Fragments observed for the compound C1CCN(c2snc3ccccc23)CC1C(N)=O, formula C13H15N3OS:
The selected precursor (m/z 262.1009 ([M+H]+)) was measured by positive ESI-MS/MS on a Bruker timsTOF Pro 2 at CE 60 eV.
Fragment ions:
# TALL, > 30 %
90.0345	109.0115	117.0456	118.0547	124.0225	129.0457	135.0149	136.0224	163.0336
# MEDIUM, 5–30 %
77.0394	80.0501	102.0347	103.0422	108.0037	131.0612	189.0495
CCS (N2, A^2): 154.0
